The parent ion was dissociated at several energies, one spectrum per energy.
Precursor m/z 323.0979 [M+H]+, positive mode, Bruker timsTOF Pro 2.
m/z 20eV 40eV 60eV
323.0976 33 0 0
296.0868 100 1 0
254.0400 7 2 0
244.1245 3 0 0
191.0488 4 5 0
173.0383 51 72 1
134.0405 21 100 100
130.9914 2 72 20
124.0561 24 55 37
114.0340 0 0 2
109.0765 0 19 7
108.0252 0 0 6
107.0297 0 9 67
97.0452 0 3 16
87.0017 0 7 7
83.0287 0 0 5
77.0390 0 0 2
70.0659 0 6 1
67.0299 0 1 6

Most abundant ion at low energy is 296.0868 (C13H15FN3O2S+); at high energy it is 134.0405 (C8H5FN+).
fragments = 296.0868 C13H15FN3O2S+, 134.0405 C8H5FN+, 130.9914 C3H3N2O2S+, 124.0561 C7H7FN+, 109.0765 C6H9N2+, 107.0297 C7H4F+, 97.0452 C6H6F+
formula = C14H15FN4O2S
smiles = CC(C)n1cnc(S(=O)(=O)NC(C#N)c2ccccc2F)c1
